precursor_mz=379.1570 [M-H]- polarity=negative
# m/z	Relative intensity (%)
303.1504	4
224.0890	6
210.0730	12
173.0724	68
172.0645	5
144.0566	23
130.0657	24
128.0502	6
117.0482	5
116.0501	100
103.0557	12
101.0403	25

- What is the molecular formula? C21H21FN4O2
- What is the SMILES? c1ccc(F)cc1C1(NC(=O)Cn2cc(-c3ccccc3)nn2)CCOCC1
- Instrument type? Bruker timsTOF Pro 2
- CE: 40 eV
- CCS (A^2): 192.7
